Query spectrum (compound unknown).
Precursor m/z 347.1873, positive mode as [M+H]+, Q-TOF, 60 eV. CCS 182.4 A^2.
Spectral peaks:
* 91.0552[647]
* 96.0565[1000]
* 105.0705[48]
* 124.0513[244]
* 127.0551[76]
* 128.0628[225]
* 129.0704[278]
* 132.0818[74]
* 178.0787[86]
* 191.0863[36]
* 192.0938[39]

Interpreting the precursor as [M+H]+ gives M = 347.1873 - 1.0073, i.e. 346.1800 Da.
Within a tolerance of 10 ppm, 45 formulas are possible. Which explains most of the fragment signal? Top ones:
C18H23FN4O2 -1.4 ppm, 99%
C21H22N4O +1.9 ppm, 100%
C18H26N4OS -7.8 ppm, 99%
Tie-break: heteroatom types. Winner C21H22N4O (+1.9 ppm, RDBE 13); runner-up C18H23FN4O2 needs more element kinds.
Main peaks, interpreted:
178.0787 C14H10+, loss of C7H13N4O
132.0818 C9H10N+, loss of C12H13N3O
129.0704 C10H9+, loss of C11H14N4O
128.0628 C10H8+, loss of C11H15N4O
127.0551 C10H7+, loss of C11H16N4O
124.0513 C5H6N3O+, loss of C16H17N
105.0705 C8H9+, loss of C13H14N4O
96.0565 C4H6N3+, loss of C17H17NO
91.0552 C7H7+, loss of C14H16N4O; benzyl/tropylium
Structural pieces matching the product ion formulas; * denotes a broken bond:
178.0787 *c1ccccc1C(*)Cc1ccccc1
132.0818 *C1c2ccccc2CCN1*
124.0513 *C(=O)CCc1nnc[nH]1
96.0565 *CCc1nnc[nH]1
Formula C21H22N4O - structure O=C(CCc1nnc[nH]1)N1CCc2ccccc2C1Cc1ccccc1.
